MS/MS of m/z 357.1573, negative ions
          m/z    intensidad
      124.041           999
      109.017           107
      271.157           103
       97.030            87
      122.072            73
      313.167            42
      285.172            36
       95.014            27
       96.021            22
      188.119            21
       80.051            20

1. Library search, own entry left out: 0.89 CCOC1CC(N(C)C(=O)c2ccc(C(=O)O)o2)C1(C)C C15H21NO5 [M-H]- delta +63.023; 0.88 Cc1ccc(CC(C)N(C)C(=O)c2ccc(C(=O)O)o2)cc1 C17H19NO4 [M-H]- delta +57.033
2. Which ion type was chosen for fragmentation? [M-H]-
3. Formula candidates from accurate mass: C18H22N4O4 (+1.3 ppm), C16H30ClF2O2P (+1.6 ppm), C15H28F2O5S (+5.7 ppm), C11H27N4O7P (+7.9 ppm); 67 CHNOPSFCl formulas within 10 ppm
4. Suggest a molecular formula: C18H22N4O4
5. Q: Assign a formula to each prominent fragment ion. 313.167 C17H21N4O2-; 285.172 C16H21N4O-; 271.157 C15H19N4O-; 124.041 C6H6NO2-; 122.072 C6H8N3-; 97.030 C5H5O2-
6. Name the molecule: 5-{[1-(2,6-dimethylpyrimidin-4-yl)piperidin-4-yl](methyl)carbamoyl}furan-2-carboxylic acid
7. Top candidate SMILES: Cc1cc(N2CCC(N(C)C(=O)c3ccc(C(=O)O)o3)CC2)nc(C)n1
8. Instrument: Bruker timsTOF Pro 2
9. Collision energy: 40 eV
10. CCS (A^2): 195.8
